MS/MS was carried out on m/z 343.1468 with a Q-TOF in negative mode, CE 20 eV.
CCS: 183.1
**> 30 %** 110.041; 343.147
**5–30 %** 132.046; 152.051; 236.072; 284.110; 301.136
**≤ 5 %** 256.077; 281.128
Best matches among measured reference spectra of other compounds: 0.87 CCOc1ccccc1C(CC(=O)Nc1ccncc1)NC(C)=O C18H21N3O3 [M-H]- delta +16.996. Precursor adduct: [M-H]-. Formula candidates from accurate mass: C19H21FN2O3 (+1.3 ppm), C12H29N2O5PS (+1.7 ppm), C14H25ClN6S (-2.7 ppm), C14H19F3N6O (-9.2 ppm); 63 CHNOPSFCl formulas within 10 ppm. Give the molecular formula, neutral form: C19H21FN2O3. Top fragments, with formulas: 301.136 C17H18FN2O2-; 284.110 C17H15FNO2-; 236.072 C15H10NO2-; 152.051 C8H7FNO-; 132.046 C8H6NO-; 110.041 C6H5FN-. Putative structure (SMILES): CCOc1ccccc1C(CC(=O)Nc1ccccc1F)NC(C)=O.
